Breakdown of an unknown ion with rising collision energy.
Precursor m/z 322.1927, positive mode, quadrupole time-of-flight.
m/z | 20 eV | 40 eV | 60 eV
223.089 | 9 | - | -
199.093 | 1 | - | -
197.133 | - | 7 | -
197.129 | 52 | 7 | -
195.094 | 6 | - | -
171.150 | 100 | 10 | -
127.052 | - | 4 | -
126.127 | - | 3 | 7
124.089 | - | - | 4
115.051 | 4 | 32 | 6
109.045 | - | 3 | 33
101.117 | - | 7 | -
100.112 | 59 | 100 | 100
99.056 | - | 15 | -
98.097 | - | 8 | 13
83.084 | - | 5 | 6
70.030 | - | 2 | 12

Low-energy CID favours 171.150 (C9H19N2O+), whereas high-energy CID favours 100.112 (C6H14N+).
Q: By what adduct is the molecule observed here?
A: [M+H]+
Q: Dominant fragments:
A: 197.129 C10H17N2O2+; 171.150 C9H19N2O+; 115.051 C4H7N2O2+; 109.045 C7H6F+; 100.112 C6H14N+; 99.056 C4H7N2O+; 98.097 C6H12N+; 70.030 C3H4NO+
Q: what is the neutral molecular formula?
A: C17H24FN3O2
Q: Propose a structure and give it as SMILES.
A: CC(NC(=O)NCc1cccc(F)c1)C(=O)N1CCCCC1C
